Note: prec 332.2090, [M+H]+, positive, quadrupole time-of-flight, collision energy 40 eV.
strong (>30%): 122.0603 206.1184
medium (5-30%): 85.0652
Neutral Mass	331.2008
Formula	C17H25N5O2
Smiles	Cc1cc(C(=O)NC(C)c2ncnn2C)c(C)n1C1CCCOC1
